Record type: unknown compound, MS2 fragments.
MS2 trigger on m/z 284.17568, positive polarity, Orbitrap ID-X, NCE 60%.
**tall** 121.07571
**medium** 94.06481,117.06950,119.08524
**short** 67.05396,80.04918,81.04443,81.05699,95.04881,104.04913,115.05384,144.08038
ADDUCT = [M+H]+
NEUTRAL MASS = 283.1685
PRECURSOR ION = C17H22N3O+
FORMULA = C17H21N3O
GROUPS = amide; benzene ring; pyrazole
SMILES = CCc1cccc(CC(=O)NC2CCCc3cn[nH]c32)c1
